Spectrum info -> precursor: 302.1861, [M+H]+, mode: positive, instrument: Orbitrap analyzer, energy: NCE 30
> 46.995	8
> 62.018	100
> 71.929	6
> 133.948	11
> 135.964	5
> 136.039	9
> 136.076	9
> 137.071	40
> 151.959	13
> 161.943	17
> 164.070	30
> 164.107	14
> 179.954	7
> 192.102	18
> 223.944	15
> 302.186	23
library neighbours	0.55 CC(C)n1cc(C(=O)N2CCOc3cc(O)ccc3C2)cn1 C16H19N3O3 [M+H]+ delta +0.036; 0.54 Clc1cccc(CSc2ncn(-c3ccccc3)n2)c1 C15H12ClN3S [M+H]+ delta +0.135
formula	C17H23N3O2
